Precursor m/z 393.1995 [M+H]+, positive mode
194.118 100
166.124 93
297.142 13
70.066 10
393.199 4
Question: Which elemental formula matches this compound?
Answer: C21H26F2N2O3
Question: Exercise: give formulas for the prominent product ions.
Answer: 297.142 C15H19F2N2O2+; 70.066 C4H8N+
Question: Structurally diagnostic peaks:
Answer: 70.066 = pyrrolinium (proline/pyrrolidine immonium)
Question: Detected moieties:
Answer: amide; benzene ring; pyrrolidine
Question: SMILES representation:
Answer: O=C(NC1CC1c1ccc(OC(F)F)cc1)C1CCCN1C(=O)C1CCCC1
Question: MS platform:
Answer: Bruker timsTOF Pro 2
Question: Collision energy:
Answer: 20 eV
Question: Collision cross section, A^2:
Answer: 205.2
